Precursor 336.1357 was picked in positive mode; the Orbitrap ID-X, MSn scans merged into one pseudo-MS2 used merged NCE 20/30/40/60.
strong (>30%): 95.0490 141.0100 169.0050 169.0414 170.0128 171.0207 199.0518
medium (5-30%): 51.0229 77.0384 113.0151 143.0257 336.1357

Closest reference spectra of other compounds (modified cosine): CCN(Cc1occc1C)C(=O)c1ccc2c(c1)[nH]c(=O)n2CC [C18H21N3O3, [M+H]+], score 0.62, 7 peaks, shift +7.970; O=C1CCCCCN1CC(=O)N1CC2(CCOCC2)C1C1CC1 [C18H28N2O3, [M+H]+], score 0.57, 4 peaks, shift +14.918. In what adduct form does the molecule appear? [M+H]+. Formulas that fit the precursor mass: C18H22ClNO3 (-1.2 ppm), C9H24ClFN5O3P (-1.5 ppm), C10H22N7O2PS (-2.7 ppm), C17H14FN7 (-3.1 ppm), C14H23FNO5P (-4.1 ppm); 30 CHNOPSFCl formulas within 5 ppm. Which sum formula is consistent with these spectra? C18H22ClNO3. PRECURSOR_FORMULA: C18H23ClNO3+. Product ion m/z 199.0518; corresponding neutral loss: C8H11NO. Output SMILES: CCOc1c(CNCC(O)c2ccccc2)cc(Cl)cc1OC.
